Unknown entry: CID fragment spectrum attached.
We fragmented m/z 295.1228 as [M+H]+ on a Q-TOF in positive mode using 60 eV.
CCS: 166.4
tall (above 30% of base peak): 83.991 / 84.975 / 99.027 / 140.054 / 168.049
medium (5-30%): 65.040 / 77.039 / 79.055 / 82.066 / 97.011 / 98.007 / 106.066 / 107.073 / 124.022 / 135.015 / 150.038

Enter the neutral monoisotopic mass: 294.1150. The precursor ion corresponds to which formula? C13H19N4O2S+. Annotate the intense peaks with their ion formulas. 168.049 C8H10NOS+, 150.038 C8H8NS+, 140.054 C7H10NS+, 98.007 C4H4NS+, 83.991 C3H2NS+. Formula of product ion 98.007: C4H4NS+. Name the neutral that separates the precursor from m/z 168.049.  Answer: C5H9N3O. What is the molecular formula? C13H18N4O2S. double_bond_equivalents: 7. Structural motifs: amide, thiazole. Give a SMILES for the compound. o1nc(CN(C)C(=O)c2csc(CC(C)C)n2)nc1C.
